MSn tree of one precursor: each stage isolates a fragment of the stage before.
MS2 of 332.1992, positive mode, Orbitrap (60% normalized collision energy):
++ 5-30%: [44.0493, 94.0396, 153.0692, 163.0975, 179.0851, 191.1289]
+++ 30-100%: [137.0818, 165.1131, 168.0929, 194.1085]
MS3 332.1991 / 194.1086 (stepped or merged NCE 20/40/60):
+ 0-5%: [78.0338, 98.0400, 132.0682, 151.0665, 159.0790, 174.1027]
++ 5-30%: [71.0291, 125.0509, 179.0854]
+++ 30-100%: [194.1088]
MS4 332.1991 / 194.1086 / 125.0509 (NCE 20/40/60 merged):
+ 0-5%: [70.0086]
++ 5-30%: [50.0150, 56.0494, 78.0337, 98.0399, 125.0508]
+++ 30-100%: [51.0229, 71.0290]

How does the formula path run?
C16H23FN7+, minus C6H10N4 gives C10H13FN3+, minus C4H7N gives C6H6FN2+
Ion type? [M+H]+. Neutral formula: C16H22FN7. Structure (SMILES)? CCNc1nccc(N2CCN(c3ncnc(CC)c3F)CC2)n1.
